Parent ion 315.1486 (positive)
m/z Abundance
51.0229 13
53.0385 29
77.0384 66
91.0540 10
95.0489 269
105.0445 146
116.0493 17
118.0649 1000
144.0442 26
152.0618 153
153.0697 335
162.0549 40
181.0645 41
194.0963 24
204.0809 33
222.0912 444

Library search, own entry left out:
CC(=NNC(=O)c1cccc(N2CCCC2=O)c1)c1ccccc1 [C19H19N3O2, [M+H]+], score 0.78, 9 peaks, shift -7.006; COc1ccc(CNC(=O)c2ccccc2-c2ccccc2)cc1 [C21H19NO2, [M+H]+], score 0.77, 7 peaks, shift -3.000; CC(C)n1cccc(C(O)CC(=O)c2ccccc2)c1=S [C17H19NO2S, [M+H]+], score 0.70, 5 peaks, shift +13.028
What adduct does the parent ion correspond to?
[M+H]+
Calc. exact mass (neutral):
314.1419
Which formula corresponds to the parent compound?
C21H18N2O
Give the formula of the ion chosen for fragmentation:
C21H19N2O+
MS2 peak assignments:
222.0912 C15H12NO+, 204.0809 C15H10N+, 181.0645 C13H9O+, 153.0697 C12H9+, 152.0618 C12H8+, 118.0649 C8H8N+, 77.0384 C6H5+
What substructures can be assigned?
alcohol, aniline nitrogen, benzene ring
Predicted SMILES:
CC1=Nc2ccccc2C(O)(c2ccccc2)N1c1ccccc1
Which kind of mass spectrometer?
Orbitrap ID-X
Collision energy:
60% (normalized)
